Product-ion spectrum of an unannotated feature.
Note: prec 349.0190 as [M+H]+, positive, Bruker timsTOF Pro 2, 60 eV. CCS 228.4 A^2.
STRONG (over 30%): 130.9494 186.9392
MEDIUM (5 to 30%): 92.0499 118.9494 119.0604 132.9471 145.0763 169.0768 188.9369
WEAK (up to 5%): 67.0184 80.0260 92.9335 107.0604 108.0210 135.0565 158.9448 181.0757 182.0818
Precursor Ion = C15H14BrN2O3+
Formula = C15H13BrN2O3
Rdbe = 10
Name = 5-(5-bromo-3-methylfuran-2-carbonyl)-2,3,4,5-tetrahydro-1H-1,5-benzodiazepin-2-one
Smiles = Cc1cc(Br)oc1C(=O)N1CCC(=O)Nc2ccccc21
